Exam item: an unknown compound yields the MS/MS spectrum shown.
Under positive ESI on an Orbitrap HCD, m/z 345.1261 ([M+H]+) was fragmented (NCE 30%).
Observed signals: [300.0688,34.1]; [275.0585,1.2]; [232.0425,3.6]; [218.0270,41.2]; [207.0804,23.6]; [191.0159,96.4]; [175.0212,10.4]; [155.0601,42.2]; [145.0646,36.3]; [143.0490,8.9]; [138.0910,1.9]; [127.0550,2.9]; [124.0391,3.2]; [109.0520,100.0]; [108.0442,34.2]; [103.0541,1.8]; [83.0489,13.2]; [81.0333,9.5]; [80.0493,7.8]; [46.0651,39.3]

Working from [M+H]+: M = 345.1261 - 1.0073 = 344.1188 Da.
Mass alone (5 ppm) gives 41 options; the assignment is C18H20N2O3S, error -1.9 ppm, RDBE 10.
Consistent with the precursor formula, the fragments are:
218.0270 C11H8NO2S+, loss of C7H13NO
191.0159 C10H7O2S+, loss of C8H14N2O
109.0520 C6H7NO+, loss of C12H14NO2S
108.0442 C6H6NO+, loss of C12H15NO2S
46.0651 C2H8N+, loss of C16H13NO3S
Pieces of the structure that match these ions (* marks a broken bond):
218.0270 *CNS(=O)(=O)c1ccc2ccccc2c1
191.0159 *S(=O)(=O)c1ccc2ccccc2c1
Formula C18H20N2O3S - structure CN(C)C(CNS(=O)(=O)c1ccc2ccccc2c1)c1ccco1.
